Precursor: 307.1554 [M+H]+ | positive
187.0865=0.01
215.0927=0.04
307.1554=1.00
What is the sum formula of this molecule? C18H18N4O
Write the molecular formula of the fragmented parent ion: C18H19N4O+
Top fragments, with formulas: 215.0927 C11H11N4O+
Key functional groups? aniline nitrogen; benzene ring
2D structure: Cc1ccc(Cc2n[nH]c(N(C)c3ccccc3)nc2=O)cc1
Instrument: Orbitrap ID-X
CE: 20% (normalized)
